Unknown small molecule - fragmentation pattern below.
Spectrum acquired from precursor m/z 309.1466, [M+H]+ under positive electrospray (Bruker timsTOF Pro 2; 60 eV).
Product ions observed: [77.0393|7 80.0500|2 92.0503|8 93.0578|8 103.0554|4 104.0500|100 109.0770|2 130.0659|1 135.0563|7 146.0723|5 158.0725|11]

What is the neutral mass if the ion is [M+H]+? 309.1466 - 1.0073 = 308.1393 Da.
Taking C16H16N6O from the 37 candidates at 10 ppm (+2.5 ppm error, RDBE 12).
What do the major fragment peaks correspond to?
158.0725 C9H8N3+, loss of C7H9N3O
146.0723 C8H8N3+, loss of C8H9N3O
135.0563 C7H7N2O+, loss of C9H10N4
93.0578 C6H7N+, loss of C10H10N5O
92.0503 C6H6N+, loss of C10H11N5O
77.0393 C6H5+, loss of C10H12N6O; phenyl
Pieces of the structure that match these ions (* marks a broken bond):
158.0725 *Cc1nc(-c2ccccc2)n[nH]1
146.0723 *c1nc(-c2ccccc2)n[nH]1
135.0563 *C(=O)NCc1cccnc1
93.0578 *Cc1cccnc1
Taken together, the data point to O=C(NCc1cccnc1)NCc1nc(-c2ccccc2)n[nH]1 (C16H16N6O).
